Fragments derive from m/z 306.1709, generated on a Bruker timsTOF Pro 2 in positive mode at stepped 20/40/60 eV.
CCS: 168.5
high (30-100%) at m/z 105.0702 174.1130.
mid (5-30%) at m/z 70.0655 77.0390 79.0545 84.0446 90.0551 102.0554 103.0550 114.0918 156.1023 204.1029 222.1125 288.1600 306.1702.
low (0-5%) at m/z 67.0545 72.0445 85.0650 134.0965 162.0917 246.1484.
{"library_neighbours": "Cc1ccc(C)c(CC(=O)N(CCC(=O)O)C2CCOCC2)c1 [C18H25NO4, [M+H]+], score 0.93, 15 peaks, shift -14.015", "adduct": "[M+H]+", "formula": "C17H23NO4", "fragments": "174.1130 C8H16NO3+, 114.0918 C6H12NO+, 105.0702 C8H9+", "diagnostic_ions": "77.0390 = phenyl", "smiles": "Cc1ccccc1CC(=O)N(CCC(=O)O)C1CCOCC1", "name": "3-[2-(2-methylphenyl)-N-(oxan-4-yl)acetamido]propanoic acid"}
